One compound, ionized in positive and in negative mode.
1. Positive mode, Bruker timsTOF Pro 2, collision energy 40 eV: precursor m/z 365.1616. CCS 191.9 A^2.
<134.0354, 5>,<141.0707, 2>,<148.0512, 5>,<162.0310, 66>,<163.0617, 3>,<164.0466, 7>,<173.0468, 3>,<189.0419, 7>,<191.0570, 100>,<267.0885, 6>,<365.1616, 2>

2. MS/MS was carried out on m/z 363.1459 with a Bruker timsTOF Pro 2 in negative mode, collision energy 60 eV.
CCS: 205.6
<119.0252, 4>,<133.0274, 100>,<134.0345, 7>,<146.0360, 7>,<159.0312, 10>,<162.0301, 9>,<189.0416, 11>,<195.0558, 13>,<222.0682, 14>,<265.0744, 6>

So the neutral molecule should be 364.1543 from 365.1616 as [M+H]+, 364.1532 from 363.1459 as [M-H]-.
Formula: C20H20N4O3
Fragments: from the [M+H]+ precursor, 267.0885 C14H11N4O2+, 191.0570 C8H7N4O2+, 189.0419 C8H5N4O2+, 164.0466 C7H6N3O2+, 162.0310 C7H4N3O2+
Smiles: O=C(c1cnc2[nH]c(=O)[nH]c2c1)N1CC2(CCOCC2)C1c1ccccc1
